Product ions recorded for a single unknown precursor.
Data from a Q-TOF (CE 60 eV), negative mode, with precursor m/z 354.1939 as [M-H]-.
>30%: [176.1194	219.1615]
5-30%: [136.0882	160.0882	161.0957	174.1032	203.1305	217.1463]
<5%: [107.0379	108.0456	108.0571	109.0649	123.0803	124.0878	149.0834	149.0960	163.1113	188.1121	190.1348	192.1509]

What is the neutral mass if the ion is [M-H]-? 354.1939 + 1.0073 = 355.2012 Da.
Formula: C19H25N5O2, +1.0 ppm, RDBE 10 (one of 33 candidates at 10 ppm).
Peak-by-peak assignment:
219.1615 C12H19N4-, loss of C7H5NO2
176.1194 C10H14N3-, loss of C9H10N2O2
174.1032 C10H12N3-, loss of C9H12N2O2
160.0882 C9H10N3-, loss of C10H14N2O2
136.0882 C7H10N3-, loss of C12H14N2O2
Fragments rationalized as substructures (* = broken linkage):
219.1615 *N1CC(c2nc(C(C)C)n[nH]2)C(C2CC2)C1
176.1194 *C(c1nc(C(C)C)n[nH]1)C(*)C1CC1
174.1032 *C(c1nc(C(C)C)n[nH]1)C(*)C1CC1
136.0882 *CC(*)c1nc(C(C)C)n[nH]1
It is 3-[(3R,4R)-3-cyclopropyl-4-[3-(propan-2-yl)-1H-1,2,4-triazol-5-yl]pyrrolidine-1-carbonyl]-5-methylpyridin-4-ol, C19H25N5O2; SMILES string Cc1cncc(C(=O)N2CC(c3nc(C(C)C)n[nH]3)C(C3CC3)C2)c1O.
